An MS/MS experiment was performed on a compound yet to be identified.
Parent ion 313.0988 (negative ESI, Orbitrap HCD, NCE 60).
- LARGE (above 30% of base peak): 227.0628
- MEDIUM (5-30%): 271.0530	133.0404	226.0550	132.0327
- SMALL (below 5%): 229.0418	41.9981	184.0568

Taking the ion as [M-H]-, the neutral mass is 313.0988 + 1.0073 = 314.1061 Da.
30 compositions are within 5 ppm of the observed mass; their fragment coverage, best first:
C17H15FN2O3 -1.9 ppm, 100%
C11H16FN6O2P +1.4 ppm, 92%
C10H12F2N8O2 +3.0 ppm, 92%
C12H18N4O4S +3.8 ppm, 92%
The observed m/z 271.0530 matches C14H8FN2O3-, which is contained in C17H15FN2O3 and absent from C10H12F2N8O2.
Assigned: C17H15FN2O3; ppm error -1.9; rings + double bonds 11.
Observed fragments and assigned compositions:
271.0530 C14H8FN2O3-, loss of propene (C3H6)
227.0628 C13H8FN2O-, loss of C4H6O2
226.0550 C13H7FN2O-, loss of C4H7O2
133.0404 C7H5N2O-, loss of C10H9FO2
132.0327 C7H4N2O-, loss of C10H10FO2
The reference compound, CC(C)OC(=O)c1ccc2c(c1)[nH]c(=O)n2-c1ccc(F)cc1, has the formula C17H15FN2O3.
